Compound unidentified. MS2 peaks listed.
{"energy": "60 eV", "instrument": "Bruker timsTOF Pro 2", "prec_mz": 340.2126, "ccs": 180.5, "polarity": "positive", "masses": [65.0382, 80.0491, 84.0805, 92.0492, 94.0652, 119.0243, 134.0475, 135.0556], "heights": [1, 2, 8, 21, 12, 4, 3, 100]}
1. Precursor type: [M+H]+
2. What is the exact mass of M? 339.2059
3. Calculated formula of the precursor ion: C19H26N5O+
4. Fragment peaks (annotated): 135.0556 C7H7N2O+, 119.0243 C6H3N2O+, 94.0652 C6H8N+, 92.0492 C6H6N+, 84.0805 C5H10N+
5. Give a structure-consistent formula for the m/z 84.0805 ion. C5H10N+
6. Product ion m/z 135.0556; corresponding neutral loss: C12H19N3
7. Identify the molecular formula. C19H25N5O
8. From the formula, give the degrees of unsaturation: 10
9. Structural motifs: tertiary amine, urea, pyridine, pyrrolidine
10. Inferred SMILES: Cc1cc(NC(=O)N2CCC(CN(C)Cc3cccnc3)C2)ccn1
11. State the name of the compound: 3-({methyl[(pyridin-3-yl)methyl]amino}methyl)-N-(2-methylpyridin-4-yl)pyrrolidine-1-carboxamide
